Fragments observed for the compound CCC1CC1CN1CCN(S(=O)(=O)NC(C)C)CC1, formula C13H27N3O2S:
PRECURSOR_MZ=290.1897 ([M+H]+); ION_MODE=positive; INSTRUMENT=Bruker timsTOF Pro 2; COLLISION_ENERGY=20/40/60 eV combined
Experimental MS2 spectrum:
+++ (above 30% of base peak): m/z 87.0919 [C4H11N2+]; 149.0385; 169.1707 [C10H21N2+]
++ (5-30%): m/z 83.0858 [C6H11+]; 231.1161 [C10H19N2O2S+]; 290.1888 [C13H28N3O2S+]
+ (below 5%): m/z 85.0763 [C4H9N2+]
CCS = 168.1
